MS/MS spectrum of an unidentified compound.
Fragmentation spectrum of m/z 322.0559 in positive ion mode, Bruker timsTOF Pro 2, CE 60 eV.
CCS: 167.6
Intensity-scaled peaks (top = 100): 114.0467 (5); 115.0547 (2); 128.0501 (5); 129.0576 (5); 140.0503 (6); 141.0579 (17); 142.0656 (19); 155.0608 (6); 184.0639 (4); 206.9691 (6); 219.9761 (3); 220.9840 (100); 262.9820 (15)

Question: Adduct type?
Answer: [M+H]+
Question: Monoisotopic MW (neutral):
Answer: 321.0477
Question: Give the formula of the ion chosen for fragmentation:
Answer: C14H17BrN3O+
Question: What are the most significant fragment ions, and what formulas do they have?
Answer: 262.9820 C11H8BrN2O+, 220.9840 C10H8BrN+, 206.9691 C9H6BrN+, 155.0608 C10H7N2+, 142.0656 C10H8N+, 141.0579 C10H7N+, 140.0503 C10H6N+, 129.0576 C9H7N+
Question: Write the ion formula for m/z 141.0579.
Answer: C10H7N+
Question: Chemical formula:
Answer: C14H16BrN3O
Question: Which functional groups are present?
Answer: urea; benzene ring; pyridine; aryl bromide
Question: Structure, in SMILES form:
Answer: CCN(C)C(=O)NCc1cc2cccnc2cc1Br
